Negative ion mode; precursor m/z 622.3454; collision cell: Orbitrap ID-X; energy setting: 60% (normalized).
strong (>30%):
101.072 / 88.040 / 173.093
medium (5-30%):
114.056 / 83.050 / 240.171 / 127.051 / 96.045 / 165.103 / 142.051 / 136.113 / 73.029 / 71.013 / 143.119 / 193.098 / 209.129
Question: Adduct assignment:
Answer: [M-H]-
Question: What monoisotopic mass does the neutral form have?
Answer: 623.3530
Question: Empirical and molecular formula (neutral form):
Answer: C30H49N5O9
Question: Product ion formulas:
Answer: 73.029 C3H5O2-, 71.013 C3H3O2-
Question: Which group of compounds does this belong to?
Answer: Organic acids and derivatives > Peptidomimetics > Depsipeptides
Question: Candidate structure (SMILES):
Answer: CCC(C)C1NC(=O)C2CCCN2C(=O)C(CC(C)C(=O)O)OC(=O)CCNC(=O)C(C)N(C)C(=O)C(C(C)C)N(C)C1=O
Question: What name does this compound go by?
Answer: Destruxin D
Question: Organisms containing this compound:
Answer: Metarhizium anisopliae
